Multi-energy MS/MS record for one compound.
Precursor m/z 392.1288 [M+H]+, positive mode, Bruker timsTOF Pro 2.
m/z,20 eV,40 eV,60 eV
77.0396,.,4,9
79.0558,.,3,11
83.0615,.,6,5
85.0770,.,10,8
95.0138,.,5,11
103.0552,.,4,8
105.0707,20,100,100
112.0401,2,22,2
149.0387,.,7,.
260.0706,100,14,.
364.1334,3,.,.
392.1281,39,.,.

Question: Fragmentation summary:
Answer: 112.0401 C5H6NO2+, 105.0707 C8H9+, 95.0138 C5H3O2+, 79.0558 C6H7+
Question: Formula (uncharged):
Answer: C18H21N3O5S
Question: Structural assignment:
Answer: N1(S(=O)(=O)c2ccc(C(N)=O)o2)CCN(C(=O)Cc2ccc(C)cc2)CC1
Question: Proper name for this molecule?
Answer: 5-({4-[2-(4-methylphenyl)acetyl]piperazin-1-yl}sulfonyl)furan-2-carboxamide
